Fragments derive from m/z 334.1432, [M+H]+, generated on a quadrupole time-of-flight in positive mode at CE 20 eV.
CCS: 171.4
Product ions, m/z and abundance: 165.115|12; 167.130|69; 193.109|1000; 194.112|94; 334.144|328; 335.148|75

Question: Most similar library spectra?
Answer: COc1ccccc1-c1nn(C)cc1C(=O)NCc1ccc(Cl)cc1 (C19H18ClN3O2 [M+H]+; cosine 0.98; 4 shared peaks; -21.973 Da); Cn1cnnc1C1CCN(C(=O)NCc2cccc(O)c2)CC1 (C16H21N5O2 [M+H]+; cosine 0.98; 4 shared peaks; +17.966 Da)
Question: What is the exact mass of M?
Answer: 333.1356
Question: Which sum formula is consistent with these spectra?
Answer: C16H20ClN5O
Question: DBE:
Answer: 9
Question: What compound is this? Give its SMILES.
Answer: n1cn(C)c(C2CCN(C(=O)NCc3ccccc3Cl)CC2)n1
Question: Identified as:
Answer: N-[(2-chlorophenyl)methyl]-4-(4-methyl-4H-1,2,4-triazol-3-yl)piperidine-1-carboxamide
